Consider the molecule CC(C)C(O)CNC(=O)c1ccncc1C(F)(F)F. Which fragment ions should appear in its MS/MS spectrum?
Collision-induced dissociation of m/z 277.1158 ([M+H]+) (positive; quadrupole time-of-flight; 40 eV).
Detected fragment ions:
# Faint
101.020, 144.026, 149.052, 162.053, 175.025, 175.048, 189.064, 203.043, 231.112
# Moderate
128.031
# Intense
147.029, 148.037
CCS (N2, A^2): 164.2
